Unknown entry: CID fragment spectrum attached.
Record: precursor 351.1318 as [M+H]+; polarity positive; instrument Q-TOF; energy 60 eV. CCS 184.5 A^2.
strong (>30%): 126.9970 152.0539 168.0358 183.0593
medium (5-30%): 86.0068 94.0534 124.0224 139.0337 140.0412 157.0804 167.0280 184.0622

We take [M+H]+, so the intact neutral weighs 351.1318 - 1.0073 = 350.1245 Da.
Against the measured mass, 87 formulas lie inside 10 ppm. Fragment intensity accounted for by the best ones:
C13H23FN4O2S2 -0.4 ppm, 100%
C12H25ClF2N2O3S +0.8 ppm, 100%
C14H27N2O2PS2 -1.8 ppm, 98%
C16H22N4OS2 +2.9 ppm, 100%
Fragment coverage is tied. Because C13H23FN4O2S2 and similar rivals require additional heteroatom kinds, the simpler C16H22N4OS2 is chosen (+2.9 ppm; RDBE 8).
Taking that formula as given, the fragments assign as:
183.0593 C8H11N2OS+, loss of C8H12N2S
168.0358 C7H8N2OS+, loss of C9H15N2S
167.0280 C7H7N2OS+, loss of C9H16N2S
157.0804 C7H13N2S+, loss of C9H10N2OS
152.0539 C8H10NS+, loss of C8H13N3OS
140.0412 C6H8N2S+, loss of C10H15N2OS
139.0337 C6H7N2S+, loss of C10H16N2OS
126.9970 C4H3N2OS+, loss of C12H20N2S
86.0068 C3H4NS+, loss of C13H19N3OS
Putative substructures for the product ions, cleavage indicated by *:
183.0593 *C(=O)Nc1ncc(C(C)(C)C)s1
157.0804 *Nc1ncc(C(C)(C)C)s1
152.0539 *C1(c2nccs2)CCCC1
126.9970 *C(=O)Nc1ncc(*)s1
Hence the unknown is CC(C)(C)c1cnc(NC(=O)NC2(c3nccs3)CCCC2)s1, corresponding to C16H22N4OS2.
